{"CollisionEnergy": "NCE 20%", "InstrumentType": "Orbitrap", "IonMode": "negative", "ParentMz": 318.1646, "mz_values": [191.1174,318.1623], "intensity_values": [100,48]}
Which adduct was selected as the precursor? [M-H]-
Possible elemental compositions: C17H25N3OS (+0.1 ppm), C12H20F3N7 (-4.2 ppm), C14H23F6N (-5.0 ppm); 11 CHNOPSFCl formulas within 5 ppm
Which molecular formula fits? C17H25N3OS
Which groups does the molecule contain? methoxy; aniline nitrogen; benzene ring; piperazine
Structure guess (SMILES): COc1cccc(N2CCN(C(=S)NC3CCCC3)CC2)c1
